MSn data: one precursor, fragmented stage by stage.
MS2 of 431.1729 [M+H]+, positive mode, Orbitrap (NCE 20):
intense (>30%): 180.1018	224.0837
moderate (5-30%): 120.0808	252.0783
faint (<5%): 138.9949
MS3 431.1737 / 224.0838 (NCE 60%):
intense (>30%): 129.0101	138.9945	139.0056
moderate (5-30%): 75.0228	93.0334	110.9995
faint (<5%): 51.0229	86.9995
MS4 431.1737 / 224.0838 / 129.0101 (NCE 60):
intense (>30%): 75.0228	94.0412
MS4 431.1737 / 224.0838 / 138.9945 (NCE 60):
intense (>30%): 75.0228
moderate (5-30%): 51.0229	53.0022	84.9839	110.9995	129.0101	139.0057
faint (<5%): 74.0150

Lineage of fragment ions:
C23H28ClN2O4+, minus C11H13NO3 gives C12H15ClNO+, minus C5H11N gives C7H4ClO+
Proposed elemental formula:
C23H27ClN2O4
SMILES:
COC(=O)C(Cc1ccccc1)NC(=O)C(CC(C)C)NC(=O)c1ccc(Cl)cc1
